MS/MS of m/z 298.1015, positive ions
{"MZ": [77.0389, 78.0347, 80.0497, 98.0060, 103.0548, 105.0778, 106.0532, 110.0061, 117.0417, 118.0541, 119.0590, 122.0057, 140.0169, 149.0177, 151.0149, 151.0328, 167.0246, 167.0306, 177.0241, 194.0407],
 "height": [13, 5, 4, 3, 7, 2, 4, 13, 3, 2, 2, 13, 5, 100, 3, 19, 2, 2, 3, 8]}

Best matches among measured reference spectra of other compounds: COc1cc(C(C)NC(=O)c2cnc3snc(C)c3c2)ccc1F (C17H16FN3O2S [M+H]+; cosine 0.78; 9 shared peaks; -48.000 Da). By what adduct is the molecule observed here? [M+H]+. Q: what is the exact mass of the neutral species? 297.0936. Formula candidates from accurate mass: C16H15N3OS (+2.2 ppm), C11H10F3N7 (-2.5 ppm), C15H20ClNOS (-4.0 ppm), C10H18Cl2FN5 (+6.4 ppm), C13H19N3OS2 (-9.2 ppm); 36 CHNOPSFCl formulas within 10 ppm. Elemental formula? C16H15N3OS. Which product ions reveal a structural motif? 77.0389 = phenyl. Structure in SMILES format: Cc1nsc2ncc(C(=O)NC(C)c3ccccc3)cc12. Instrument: Bruker timsTOF Pro 2. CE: 60 eV. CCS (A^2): 176.4.
